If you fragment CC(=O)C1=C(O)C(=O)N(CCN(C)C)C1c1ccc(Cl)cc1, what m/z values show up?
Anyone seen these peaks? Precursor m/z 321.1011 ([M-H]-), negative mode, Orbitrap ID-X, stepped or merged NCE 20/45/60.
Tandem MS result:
mz <- c(137.0155, 146.9602, 151.0310, 164.0025, 165.0103, 179.0259, 207.0209, 233.9956, 306.0768, 321.1008)
rel <- c(3, 4, 4, 15, 16, 25, 7, 4, 8, 100)
